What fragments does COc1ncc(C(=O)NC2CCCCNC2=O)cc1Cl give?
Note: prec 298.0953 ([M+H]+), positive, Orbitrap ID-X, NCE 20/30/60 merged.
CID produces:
<pre>
170.0005 <100> C7H5ClNO2+
280.0850 <19> C13H15ClN3O2+
84.0808 <15> C5H10N+
72.9841 <15>
114.0109 <12> C5H5ClN+
298.0956 <10> C13H17ClN3O3+
142.0060 <10> C6H5ClNO+
112.0757 <6> C6H10NO+
</pre>
